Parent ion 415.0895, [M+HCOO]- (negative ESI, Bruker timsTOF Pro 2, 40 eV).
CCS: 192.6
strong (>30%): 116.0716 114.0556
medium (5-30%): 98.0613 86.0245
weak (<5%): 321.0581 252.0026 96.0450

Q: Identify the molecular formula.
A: C16H23BrN2O3
Q: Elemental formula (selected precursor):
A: C17H24BrN2O5-
Q: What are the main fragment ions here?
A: 116.0716 C5H10NO2-; 114.0556 C5H8NO2-; 98.0613 C5H8NO-
Q: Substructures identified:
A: alcohol; urea; benzene ring; pyrrolidine; aryl bromide
Q: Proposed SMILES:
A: C1(O)CC(CO)N(C(=O)NC(C)CCc2ccc(Br)cc2)C1
